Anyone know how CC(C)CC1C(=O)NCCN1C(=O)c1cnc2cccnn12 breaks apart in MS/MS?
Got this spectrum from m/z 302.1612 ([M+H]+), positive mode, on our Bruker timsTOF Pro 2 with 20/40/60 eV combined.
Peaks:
strong (>30%): 146.0357 302.1616
medium (5-30%): 91.0296 118.0411 119.0488 120.0570 145.0521 189.0779 274.1666
